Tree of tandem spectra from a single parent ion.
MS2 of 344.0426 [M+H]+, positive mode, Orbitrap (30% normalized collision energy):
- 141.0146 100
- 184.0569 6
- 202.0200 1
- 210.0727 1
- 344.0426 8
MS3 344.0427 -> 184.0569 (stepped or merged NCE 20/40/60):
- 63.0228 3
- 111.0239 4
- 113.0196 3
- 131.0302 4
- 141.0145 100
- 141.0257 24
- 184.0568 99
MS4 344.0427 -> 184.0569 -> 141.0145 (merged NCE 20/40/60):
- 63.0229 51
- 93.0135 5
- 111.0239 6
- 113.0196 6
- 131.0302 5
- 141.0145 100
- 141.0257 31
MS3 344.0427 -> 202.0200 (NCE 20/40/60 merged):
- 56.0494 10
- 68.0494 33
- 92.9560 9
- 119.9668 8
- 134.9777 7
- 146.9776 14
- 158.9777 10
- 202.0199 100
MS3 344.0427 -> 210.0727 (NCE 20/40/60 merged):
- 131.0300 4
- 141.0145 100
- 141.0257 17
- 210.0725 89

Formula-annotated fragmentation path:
C14H13ClF2N3OS+ -(C5H5ClN2S)-> C9H8F2NO+ -(C2H5N)-> C7H3F2O+
C14H13ClF2N3OS+ -(C7H4F2O)-> C7H9ClN3S+
C14H13ClF2N3OS+ -(C3H3ClN2S)-> C11H10F2NO+
- Assigned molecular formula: C14H12ClF2N3OS
- 2D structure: O=C(c1c(F)cccc1F)N1CCN(c2ncc(Cl)s2)CC1
